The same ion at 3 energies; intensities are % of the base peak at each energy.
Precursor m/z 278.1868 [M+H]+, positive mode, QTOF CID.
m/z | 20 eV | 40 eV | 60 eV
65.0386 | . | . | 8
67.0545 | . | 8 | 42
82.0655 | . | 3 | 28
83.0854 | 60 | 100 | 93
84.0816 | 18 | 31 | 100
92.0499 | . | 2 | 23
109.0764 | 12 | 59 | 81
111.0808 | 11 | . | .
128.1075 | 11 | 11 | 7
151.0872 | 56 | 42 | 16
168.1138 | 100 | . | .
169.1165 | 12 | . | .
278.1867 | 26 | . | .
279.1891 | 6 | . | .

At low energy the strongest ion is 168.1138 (C8H14N3O+), but at high energy 84.0816 (C5H10N+) outgrows it.
Assigned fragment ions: 168.1138 C8H14N3O+; 151.0872 C8H11N2O+; 128.1075 C7H14NO+; 111.0808 C7H11O+; 109.0764 C6H9N2+; 92.0499 C6H6N+; 84.0816 C5H10N+; 83.0854 C6H11+
Which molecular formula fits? C15H23N3O2
Proposed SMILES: Cc1nc(C2(NC(=O)C3CCCCC3)CCCC2)no1
